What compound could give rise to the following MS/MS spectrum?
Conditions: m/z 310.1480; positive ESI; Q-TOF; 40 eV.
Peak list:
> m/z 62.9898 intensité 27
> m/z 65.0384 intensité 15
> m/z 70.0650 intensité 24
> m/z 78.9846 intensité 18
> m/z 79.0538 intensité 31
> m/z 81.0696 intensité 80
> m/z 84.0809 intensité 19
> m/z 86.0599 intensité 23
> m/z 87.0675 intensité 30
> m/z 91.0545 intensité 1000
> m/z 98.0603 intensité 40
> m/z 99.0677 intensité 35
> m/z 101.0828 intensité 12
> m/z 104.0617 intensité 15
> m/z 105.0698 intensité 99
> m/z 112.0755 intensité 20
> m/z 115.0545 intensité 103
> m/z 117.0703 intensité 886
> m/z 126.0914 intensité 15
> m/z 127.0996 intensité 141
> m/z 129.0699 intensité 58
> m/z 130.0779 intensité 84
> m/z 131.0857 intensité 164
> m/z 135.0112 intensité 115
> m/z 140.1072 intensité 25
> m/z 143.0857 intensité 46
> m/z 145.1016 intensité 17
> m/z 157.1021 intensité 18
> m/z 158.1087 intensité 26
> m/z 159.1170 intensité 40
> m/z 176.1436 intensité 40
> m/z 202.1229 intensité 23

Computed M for [M+H]+: 310.1480 - 1.0073 = 309.1407
Formula: C16H23NO3S, +2.8 ppm, RDBE 6 (one of 25 candidates at 10 ppm).
MS2 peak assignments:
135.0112 C4H7O3S+, loss of C12H17N
131.0857 C10H11+, loss of C6H13NO3S
127.0996 C7H13NO+, loss of C9H11O2S
117.0703 C9H9+, loss of C7H15NO3S
91.0545 C7H7+, loss of C9H17NO3S; benzyl/tropylium
Taken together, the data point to CC(C(=O)N1CCCC1CCc1ccccc1)S(C)(=O)=O (C16H23NO3S).
Isomers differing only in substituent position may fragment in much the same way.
